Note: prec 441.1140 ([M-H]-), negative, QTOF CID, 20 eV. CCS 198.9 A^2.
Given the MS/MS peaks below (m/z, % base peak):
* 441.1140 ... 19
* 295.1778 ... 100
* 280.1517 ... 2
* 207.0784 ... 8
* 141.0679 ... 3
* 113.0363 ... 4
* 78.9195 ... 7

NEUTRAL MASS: 442.1216
PRECURSOR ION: C18H26BrN4O4-
FRAGMENTS: 295.1778 C14H23N4O3-, 207.0784 C10H11N2O3-, 78.9195 Br-
FORMULA: C18H27BrN4O4
RDBE: 7
GROUPS: amide, tertiary amine, piperidine, furan, aryl bromide
SMILES: C1CCCCN1CCNC(=O)C(C)NC(=O)CN(C)C(=O)c1ccc(Br)o1
